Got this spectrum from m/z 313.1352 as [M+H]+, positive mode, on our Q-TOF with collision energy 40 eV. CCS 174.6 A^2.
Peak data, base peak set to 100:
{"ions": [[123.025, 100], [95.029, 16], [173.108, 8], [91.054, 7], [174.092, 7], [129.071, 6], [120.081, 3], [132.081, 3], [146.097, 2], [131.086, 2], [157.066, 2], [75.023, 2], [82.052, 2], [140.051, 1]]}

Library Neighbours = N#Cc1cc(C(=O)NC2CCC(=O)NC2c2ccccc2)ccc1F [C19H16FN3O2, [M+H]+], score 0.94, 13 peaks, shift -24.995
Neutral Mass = 312.1274
Formula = C18H17FN2O2
Fragments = 123.025 C7H4FO+, 95.029 C6H4F+, 91.054 C7H7+
Diagnostic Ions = 91.054 = benzyl/tropylium
Smiles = c1ccccc1C1NC(=O)CCC1NC(=O)c1ccccc1F
